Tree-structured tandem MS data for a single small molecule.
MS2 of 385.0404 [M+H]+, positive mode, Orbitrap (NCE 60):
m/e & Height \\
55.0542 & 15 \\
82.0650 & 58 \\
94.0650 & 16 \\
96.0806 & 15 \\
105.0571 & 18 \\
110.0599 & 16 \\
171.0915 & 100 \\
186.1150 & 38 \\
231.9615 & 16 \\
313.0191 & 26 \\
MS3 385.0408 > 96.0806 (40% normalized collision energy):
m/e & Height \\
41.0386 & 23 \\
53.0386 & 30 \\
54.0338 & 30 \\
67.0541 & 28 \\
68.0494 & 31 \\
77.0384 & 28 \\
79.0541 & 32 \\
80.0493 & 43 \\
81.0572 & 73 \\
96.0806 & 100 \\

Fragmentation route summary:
C15H18IN2O2+ -(C9H8INO2)-> C6H10N+
Formula	C15H17IN2O2
Smiles	O=C1C(N2CCOCC2)=CCCN1c1ccc(I)cc1
